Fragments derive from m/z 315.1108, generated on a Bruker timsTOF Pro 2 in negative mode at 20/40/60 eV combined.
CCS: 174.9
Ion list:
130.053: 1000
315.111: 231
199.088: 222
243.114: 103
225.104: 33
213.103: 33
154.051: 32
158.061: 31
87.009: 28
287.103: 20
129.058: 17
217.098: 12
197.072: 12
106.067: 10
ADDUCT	[M-H]-
FORMULA	C15H16N4O4
NAME	4-[1-(3-methylphenyl)-1H-1,2,3-triazole-4-carbonyl]morpholine-2-carboxylic acid
SMILES	Cc1cccc(-n2cc(C(=O)N3CCOC(C(=O)O)C3)nn2)c1
